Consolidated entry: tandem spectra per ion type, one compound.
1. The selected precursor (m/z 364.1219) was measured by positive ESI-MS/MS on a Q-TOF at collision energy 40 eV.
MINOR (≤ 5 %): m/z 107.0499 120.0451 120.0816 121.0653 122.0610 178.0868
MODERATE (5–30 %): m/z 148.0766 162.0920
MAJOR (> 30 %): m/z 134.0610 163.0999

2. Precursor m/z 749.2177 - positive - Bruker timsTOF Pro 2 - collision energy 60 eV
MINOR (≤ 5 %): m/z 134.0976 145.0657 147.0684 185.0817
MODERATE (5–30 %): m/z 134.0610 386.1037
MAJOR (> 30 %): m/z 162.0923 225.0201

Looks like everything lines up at 363.1146 from 364.1219 as [M+H]+, 363.1142 from 749.2177 as [2M+Na]+ neutral.
formula	C18H21NO5S
fragments	from the [M+H]+ precursor, 163.0999 C10H13NO+; 162.0920 C10H12NO+; 148.0766 C9H10NO+; 134.0610 C8H8NO+
smiles	COc1ccc(OC)c(S(=O)(=O)N2CC(C)Oc3cc(C)ccc32)c1
